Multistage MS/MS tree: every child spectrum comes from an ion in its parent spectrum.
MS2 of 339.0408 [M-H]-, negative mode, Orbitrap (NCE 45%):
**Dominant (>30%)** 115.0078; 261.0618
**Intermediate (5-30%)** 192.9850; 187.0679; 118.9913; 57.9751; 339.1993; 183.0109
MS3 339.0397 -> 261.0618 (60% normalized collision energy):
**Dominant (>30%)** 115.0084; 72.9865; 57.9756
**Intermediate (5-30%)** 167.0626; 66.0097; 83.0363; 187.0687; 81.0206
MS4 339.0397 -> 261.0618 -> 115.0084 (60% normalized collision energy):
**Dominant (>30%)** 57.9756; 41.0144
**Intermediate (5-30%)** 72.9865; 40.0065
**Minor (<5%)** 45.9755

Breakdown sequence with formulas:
C10H13F2N4O3S2- -(CH2O2S)-> C9H11F2N4OS- -(C7H8F2O)-> C2H3N4S-
{"formula": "C10H14F2N4O3S2", "smiles": "CS(=O)(=O)Nc1nnc(NC(=O)C2CCCC(F)(F)C2)s1"}
